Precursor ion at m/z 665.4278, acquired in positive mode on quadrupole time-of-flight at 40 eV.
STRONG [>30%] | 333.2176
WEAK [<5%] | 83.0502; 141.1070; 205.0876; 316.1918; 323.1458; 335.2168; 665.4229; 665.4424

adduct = [2M+H]+
formula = C19H28N2O3
smiles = CC(N)C1CCCN(C(=O)c2ccccc2OCC2CCCO2)C1
